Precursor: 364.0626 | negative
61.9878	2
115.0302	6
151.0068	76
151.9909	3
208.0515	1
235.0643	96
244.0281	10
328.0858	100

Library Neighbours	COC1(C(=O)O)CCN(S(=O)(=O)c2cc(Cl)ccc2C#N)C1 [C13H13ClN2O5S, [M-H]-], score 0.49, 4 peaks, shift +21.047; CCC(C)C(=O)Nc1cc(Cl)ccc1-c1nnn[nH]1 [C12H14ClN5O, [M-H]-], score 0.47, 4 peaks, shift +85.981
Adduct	[M+Cl]-
Candidate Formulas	C8H18ClFN7O2P (-0.1 ppm), C17H16ClN3O2 (+0.3 ppm), C12H21F2NO3S2 (+0.3 ppm), C7H16F5N5O2S (-3.9 ppm), C9H14F3N5O5 (-4.6 ppm); 29 CHNOPSFCl formulas within 5 ppm
Formula	C17H16ClN3O2
Fragments	328.0858 C17H15ClN3O2-, 244.0281 C12H7ClN3O-
Rdbe	11
Smiles	CCCCC(=O)Nc1ccc(-c2nc3ncccc3o2)c(Cl)c1
Name	N-(3-chloro-4-[1,3]oxazolo[4,5-b]pyridin-2-ylphenyl)pentanamide
Instrument	Orbitrap ID-X, MSn scans merged into one pseudo-MS2
Collision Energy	merged NCE 15/20/40/60
